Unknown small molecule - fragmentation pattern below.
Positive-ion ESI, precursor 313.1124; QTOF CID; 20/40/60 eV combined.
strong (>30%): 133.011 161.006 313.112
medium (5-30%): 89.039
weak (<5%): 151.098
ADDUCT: [M+H]+
FORMULA: C16H16N4OS
SMILES: CCc1nnc2n1CCN(C(=O)c1cc3ccccc3s1)C2
NAME: 7-(1-benzothiophene-2-carbonyl)-3-ethyl-5H,6H,7H,8H-[1,2,4]triazolo[4,3-a]pyrazine
